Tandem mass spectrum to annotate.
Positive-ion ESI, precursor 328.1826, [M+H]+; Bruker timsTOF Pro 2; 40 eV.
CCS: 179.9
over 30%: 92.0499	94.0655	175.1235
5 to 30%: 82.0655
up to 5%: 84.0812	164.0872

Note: [M+H]+ assumed; M = 328.1826 - 1.0073 = 327.1753 Da.
Mass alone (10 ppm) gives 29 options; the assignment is C19H22FN3O, error +1.9 ppm, RDBE 10.
Observed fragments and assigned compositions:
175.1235 C11H15N2+, loss of C8H8FNO
94.0655 C6H8N+, loss of C13H15FN2O
92.0499 C6H6N+, loss of C13H17FN2O
82.0655 C5H8N+, loss of C14H15FN2O
Best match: Cc1ccc(NC(=O)C2CCCCN2Cc2cccnc2)c(F)c1 [C19H22FN3O]
